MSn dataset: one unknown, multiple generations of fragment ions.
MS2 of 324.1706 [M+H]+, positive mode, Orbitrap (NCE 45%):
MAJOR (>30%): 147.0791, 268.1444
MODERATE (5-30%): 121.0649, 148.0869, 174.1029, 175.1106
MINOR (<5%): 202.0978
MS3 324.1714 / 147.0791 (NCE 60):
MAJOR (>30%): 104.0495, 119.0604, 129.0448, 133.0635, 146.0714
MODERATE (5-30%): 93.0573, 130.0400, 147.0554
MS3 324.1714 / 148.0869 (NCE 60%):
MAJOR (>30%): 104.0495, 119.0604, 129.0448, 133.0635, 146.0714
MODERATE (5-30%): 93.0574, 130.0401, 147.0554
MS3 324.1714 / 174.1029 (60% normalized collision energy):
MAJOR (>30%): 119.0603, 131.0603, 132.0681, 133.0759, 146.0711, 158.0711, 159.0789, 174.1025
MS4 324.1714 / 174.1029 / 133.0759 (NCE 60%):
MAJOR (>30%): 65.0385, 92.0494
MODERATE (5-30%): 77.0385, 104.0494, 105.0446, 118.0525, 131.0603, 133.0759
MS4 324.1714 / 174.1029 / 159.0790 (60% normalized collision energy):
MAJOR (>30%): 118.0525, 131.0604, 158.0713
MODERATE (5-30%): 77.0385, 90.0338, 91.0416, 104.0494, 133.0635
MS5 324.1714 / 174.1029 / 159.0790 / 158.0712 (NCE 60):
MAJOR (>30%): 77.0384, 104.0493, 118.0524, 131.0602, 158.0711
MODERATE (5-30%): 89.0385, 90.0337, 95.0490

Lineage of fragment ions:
C19H22N3O2+, minus C11H13O2 gives C8H9N3+
C19H22N3O2+, minus C11H12O2 gives C8H10N3+
C19H22N3O2+, minus C9H10O2 gives C10H12N3+, minus C2H3N gives C8H9N2+
C19H22N3O2+, minus C9H10O2 gives C10H12N3+, minus CH3 gives C9H9N3+, minus H gives C9H8N3+
Formula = C19H21N3O2
Smiles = CCC(=O)N=c1n(C)c2ccccc2n1CCOc1ccccc1
